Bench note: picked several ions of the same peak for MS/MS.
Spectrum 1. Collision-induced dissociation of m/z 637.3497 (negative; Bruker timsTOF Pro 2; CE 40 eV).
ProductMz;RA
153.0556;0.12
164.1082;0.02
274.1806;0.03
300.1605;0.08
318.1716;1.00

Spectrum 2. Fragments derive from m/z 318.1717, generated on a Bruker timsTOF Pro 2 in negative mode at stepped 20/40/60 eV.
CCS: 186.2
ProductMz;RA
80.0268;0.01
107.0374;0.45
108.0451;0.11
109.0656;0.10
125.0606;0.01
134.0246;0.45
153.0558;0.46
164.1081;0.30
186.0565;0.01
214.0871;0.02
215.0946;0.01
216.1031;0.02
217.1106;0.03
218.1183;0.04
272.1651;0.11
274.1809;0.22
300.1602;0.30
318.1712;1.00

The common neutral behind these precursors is 319.1785 from 637.3497 as [2M-H]-; 319.1790 from 318.1717 as [M-H]-.
Composition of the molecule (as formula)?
C18H25NO4
Major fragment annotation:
from the [M-H]- precursor, 300.1602 C18H22NO3-, 164.1081 C10H14NO-, 153.0558 C8H9O3-, 134.0246 C7H4NO2-, 107.0374 C6H5NO-
Elucidated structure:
CCC(C)Oc1cccc(NC(=O)C2CCCCC2C(=O)O)c1
